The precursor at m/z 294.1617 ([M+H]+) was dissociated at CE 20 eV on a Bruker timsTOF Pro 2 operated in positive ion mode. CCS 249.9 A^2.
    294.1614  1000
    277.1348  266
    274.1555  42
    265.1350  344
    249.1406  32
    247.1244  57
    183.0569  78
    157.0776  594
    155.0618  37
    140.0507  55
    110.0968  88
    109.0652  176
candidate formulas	C15H20FN3O2 (+1.6 ppm), C18H19N3O (+5.5 ppm), C8H17F2N9O (+6.9 ppm); 15 CHNOPSFCl formulas within 10 ppm
formula	C15H20FN3O2
precursor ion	C15H21FN3O2+
fragments	277.1348 C15H18FN2O2+; 265.1350 C14H18FN2O2+; 157.0776 C7H10FN2O+
neutral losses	H3N (ammonia) to 277.1348
smiles	COc1ccnc(CNC(=O)C2NCC23CCCC3)c1F
